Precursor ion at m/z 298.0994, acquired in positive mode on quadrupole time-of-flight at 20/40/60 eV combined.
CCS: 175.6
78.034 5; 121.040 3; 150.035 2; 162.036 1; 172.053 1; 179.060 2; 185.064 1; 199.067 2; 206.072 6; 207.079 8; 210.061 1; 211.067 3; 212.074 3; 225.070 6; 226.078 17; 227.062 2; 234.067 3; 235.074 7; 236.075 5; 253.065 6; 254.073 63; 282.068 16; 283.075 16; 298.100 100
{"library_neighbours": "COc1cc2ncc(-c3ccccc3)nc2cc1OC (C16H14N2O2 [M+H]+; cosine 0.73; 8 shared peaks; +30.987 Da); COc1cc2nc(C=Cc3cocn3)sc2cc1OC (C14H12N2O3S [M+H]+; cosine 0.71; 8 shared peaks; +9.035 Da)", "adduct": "[M+H]+", "neutral_mass": "297.0914", "formula": "C16H12FN3O2", "smiles": "COc1cc(C=Cc2nc3cnccc3c(=O)[nH]2)ccc1F"}
